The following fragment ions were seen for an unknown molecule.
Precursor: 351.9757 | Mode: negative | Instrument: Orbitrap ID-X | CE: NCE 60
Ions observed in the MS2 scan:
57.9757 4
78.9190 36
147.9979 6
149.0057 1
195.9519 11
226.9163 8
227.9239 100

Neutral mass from [M-H]-: 351.9757 + 1.0073 = 352.9830 Da.
Elemental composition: C13H12BrN3O2S, -1.1 ppm, RDBE 9.
Taking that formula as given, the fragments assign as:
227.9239 C6H3BrN3S-, loss of C7H8O2
195.9519 C6H3BrN3-, loss of C7H8O2S
147.9979 C6H2N3S-, loss of C7H9BrO2
78.9190 Br-, loss of C13H11N3O2S; bromide
Note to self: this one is O=C1OC(CSc2nc3ncc(Br)cc3[nH]2)CC12CC2, C13H12BrN3O2S.
